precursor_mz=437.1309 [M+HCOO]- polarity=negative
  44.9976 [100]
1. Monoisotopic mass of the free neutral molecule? 392.1325
2. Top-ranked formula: C20H25ClN2O2S
3. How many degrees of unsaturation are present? 9
4. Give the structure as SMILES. c1(Cl)ccc(CNC(=O)NCC2(c3ccc(C(C)O)s3)CCCC2)cc1
5. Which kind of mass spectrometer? Orbitrap ID-X
6. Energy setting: NCE 20%
